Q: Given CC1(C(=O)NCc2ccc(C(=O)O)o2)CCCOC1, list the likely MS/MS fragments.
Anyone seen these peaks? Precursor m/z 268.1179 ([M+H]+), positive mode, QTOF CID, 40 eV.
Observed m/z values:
125.024 100 C6H5O3+
99.081 50 C6H11O+
79.018 27 C5H3O+
97.029 27 C5H5O2+
109.028 3 C6H5O2+
81.071 2 C6H9+
81.034 2 C5H5O+
